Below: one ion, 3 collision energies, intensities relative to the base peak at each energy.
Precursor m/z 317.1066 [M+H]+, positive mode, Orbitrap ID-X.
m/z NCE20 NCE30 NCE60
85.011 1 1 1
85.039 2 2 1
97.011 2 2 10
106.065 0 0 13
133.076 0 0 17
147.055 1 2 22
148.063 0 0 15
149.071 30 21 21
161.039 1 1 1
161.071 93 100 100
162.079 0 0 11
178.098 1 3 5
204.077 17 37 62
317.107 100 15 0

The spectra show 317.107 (C15H17N4O2S+) as the strongest signal at low energy, with 161.071 (C9H9N2O+) taking its place at high energy.
Q: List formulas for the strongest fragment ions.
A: 204.077 C10H10N3O2+, 162.079 C9H10N2O+, 161.071 C9H9N2O+, 149.071 C8H9N2O+, 148.063 C8H8N2O+, 147.055 C8H7N2O+, 133.076 C8H9N2+, 97.011 C5H5S+
Q: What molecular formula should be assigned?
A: C15H16N4O2S
Q: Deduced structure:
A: Cn1nccc1-c1ccc(CNC(=O)NCc2cccs2)o1
